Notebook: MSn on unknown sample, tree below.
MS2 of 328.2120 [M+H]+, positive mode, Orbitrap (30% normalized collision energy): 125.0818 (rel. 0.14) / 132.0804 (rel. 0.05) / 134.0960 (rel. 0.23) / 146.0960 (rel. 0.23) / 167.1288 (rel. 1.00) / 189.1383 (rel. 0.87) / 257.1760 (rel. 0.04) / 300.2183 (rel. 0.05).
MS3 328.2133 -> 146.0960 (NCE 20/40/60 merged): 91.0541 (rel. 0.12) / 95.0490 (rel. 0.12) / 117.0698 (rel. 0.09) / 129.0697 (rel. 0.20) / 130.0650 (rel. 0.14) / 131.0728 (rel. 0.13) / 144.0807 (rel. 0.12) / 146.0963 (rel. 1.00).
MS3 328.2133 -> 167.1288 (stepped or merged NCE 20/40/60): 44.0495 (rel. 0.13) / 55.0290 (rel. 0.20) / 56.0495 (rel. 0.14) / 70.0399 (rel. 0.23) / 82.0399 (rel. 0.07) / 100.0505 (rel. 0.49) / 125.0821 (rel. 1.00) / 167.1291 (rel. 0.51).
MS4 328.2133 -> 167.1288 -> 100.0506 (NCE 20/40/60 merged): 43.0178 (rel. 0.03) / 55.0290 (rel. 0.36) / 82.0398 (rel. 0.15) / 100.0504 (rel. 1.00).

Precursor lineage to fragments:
C18H26N5O+ -(C8H14N4O)-> C10H12N+
C18H26N5O+ -(C10H11NO)-> C8H15N4+
Question: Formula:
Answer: C18H25N5O
Question: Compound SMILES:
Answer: CC(C)n1ncnc1CN1CCCNC(=O)C1Cc1ccccc1
